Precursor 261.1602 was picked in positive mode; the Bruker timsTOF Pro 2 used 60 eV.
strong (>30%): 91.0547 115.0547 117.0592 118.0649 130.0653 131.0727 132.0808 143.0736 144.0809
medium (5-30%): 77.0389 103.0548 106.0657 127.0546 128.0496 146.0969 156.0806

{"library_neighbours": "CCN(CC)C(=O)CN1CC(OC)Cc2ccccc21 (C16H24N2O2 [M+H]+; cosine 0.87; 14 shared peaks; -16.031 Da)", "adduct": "[M+H]+", "candidate_formulas": "C15H20N2O2 (+1.7 ppm), C13H25O3P (-4.6 ppm), C10H21ClN6 (+5.0 ppm), C14H25ClO2 (-5.3 ppm); 8 CHNOPSFCl formulas within 10 ppm", "formula": "C15H20N2O2", "smiles": "CC(O)C(=O)N1CCCN2c3ccccc3CC2C1"}
